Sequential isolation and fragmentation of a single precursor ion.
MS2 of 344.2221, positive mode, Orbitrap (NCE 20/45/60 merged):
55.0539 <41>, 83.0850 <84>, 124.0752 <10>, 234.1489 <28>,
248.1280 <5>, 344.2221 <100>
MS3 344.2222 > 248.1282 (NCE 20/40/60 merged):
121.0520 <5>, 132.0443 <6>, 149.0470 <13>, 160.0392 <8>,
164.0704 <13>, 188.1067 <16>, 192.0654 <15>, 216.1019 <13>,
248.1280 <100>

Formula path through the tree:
C21H30NO3+ -(C7H12)-> C14H18NO3+
{"adduct": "[M+H]+", "formula": "C21H29NO3", "smiles": "Cc1cc(OC(=O)C2CCCCC2)ccc1NC(=O)C1CCCCC1"}
